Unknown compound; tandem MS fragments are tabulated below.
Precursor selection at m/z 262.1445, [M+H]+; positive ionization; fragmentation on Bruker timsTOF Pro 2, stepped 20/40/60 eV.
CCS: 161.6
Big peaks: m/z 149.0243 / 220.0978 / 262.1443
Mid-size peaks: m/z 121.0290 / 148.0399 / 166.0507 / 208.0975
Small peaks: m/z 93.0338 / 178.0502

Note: [M+H]+ assumed; M = 262.1445 - 1.0073 = 261.1372 Da.
Candidates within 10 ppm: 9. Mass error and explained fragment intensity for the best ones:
C8H19N7OS +0.2 ppm, 100%
C15H19NO3 +2.8 ppm, 100%
C13H21F2NS +3.6 ppm, 87%
C10H20ClN5O +6.1 ppm, 42%
Result: C15H19NO3 (+2.8 ppm, RDBE 7). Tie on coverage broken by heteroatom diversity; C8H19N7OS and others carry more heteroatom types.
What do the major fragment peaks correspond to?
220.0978 C12H14NO3+, loss of propene (C3H6)
208.0975 C11H14NO3+, loss of C4H6
166.0507 C8H8NO3+, loss of C7H12
149.0243 C8H5O3+, loss of C7H15N
121.0290 C7H5O2+, loss of C8H15NO
Verdict: 3-[cyclobutyl(propan-2-yl)carbamoyl]benzoic acid, formula C15H19NO3, SMILES OC(=O)c1cccc(C(=O)N(C(C)C)C2CCC2)c1.
